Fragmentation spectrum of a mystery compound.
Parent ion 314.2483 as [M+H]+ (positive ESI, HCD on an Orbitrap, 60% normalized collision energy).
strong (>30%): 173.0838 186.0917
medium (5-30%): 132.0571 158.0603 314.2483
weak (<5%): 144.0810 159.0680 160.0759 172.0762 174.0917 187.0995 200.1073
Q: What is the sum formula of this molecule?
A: C21H31NO
Q: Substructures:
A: benzene ring, pyridine, long alkyl chain
Q: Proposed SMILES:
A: CCCCCCCCCCCc1cc(=O)c2ccccc2n1C
Q: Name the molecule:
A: 1-Methyl-2-undecylquinolin-4(1H)-one
Q: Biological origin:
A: Tetradium ruticarpum
